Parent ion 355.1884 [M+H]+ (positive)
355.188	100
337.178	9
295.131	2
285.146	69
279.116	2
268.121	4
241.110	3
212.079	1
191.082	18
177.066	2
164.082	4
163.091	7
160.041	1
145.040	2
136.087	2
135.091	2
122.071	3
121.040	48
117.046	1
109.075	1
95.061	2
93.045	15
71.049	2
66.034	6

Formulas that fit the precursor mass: C18H22N6O2 (+2.0 ppm), C15H26ClF3N4 (+3.7 ppm), C23H24F2O (+4.5 ppm); 51 CHNOPSFCl formulas within 10 ppm. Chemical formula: C18H22N6O2. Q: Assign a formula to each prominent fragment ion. 285.146 C14H17N6O+, 191.082 C10H11N2O2+, 121.040 C6H5N2O+. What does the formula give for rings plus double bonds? 11. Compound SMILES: CC(C)C(=O)Nc1cc(C(=O)N2CCN(c3cnccn3)CC2)ccn1. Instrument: Bruker timsTOF Pro 2. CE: stepped 20/40/60 eV. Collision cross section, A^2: 180.2.
